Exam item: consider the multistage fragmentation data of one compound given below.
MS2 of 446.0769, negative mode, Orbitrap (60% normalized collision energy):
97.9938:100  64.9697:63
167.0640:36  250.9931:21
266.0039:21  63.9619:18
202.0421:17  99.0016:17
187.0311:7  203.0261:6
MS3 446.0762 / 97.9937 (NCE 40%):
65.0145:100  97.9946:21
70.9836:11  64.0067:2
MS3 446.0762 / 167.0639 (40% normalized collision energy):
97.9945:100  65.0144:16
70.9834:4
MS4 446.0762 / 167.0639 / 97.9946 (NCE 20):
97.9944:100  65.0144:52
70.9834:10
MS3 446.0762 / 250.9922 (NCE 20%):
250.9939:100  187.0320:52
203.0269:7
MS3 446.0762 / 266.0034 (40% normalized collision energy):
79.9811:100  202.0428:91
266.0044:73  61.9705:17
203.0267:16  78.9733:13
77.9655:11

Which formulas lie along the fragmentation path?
C21H21ClN3O2S2-, minus C18H19ClNO2S gives C3H2N2S-
Q: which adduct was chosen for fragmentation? [M-H]-
Suggest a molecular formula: C21H22ClN3O2S2
Please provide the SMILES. O=S(=O)(NCC1CCCN(c2nccs2)C1)c1cccc(-c2ccc(Cl)cc2)c1
